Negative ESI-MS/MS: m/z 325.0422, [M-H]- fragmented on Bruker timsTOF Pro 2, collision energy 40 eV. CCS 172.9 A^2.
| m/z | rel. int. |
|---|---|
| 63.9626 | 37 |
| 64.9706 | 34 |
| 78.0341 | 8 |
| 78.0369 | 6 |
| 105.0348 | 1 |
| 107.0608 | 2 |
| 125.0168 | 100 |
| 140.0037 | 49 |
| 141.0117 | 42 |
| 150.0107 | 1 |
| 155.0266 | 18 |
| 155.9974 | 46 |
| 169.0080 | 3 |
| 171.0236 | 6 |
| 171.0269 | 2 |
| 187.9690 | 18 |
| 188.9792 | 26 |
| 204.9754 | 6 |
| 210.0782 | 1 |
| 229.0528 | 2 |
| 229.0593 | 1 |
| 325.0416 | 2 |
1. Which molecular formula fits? C14H15ClN2O3S
2. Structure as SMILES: COc1cc(C)c(Cl)cc1S(=O)(=O)NCc1ccncc1
